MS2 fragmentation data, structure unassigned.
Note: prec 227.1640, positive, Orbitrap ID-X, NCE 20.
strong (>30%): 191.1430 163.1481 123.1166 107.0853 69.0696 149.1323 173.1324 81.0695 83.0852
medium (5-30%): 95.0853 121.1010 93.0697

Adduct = [M+H]+
Precursor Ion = C13H23O3+
Formula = C13H22O3
Smiles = CC(O)C(C)CCCCCC1C=CC(=O)O1
Name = (2S)-2-[(6S)-7-hydroxy-6-methyloctyl]-2H-furan-5-one
